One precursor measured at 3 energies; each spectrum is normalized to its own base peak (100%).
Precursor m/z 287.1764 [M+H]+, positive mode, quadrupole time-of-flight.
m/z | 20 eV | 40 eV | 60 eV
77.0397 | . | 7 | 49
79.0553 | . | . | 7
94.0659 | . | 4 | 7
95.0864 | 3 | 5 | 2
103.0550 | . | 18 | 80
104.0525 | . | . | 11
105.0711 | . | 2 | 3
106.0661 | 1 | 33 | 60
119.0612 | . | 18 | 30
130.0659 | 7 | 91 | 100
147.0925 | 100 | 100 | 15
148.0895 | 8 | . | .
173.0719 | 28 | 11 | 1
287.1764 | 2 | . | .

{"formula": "C17H22N2O2", "smiles": "CC(C)C1OCCC1c1nc(CCc2ccccc2)no1"}
